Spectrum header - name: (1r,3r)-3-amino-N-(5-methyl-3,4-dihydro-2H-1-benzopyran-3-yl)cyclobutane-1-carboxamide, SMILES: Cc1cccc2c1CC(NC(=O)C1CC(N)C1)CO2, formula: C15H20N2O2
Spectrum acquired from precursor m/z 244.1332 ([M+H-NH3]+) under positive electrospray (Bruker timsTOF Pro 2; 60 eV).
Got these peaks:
MAJOR [30-100%]: 91.055 [C7H7+], 77.039 [C6H5+], 117.070 [C9H9+]
MODERATE [5-30%]: 103.055 [C8H7+], 115.055 [C9H7+], 104.063 [C8H8+], 131.050 [C9H7O+], 119.087 [C9H11+], 132.057 [C9H8O+], 128.063 [C10H8+], 65.039 [C5H5+], 135.045 [C8H7O2+], 79.055 [C6H7+], 107.050 [C7H7O+]
MINOR [0-5%]: 93.070 [C7H9+], 102.046 [C8H6+]
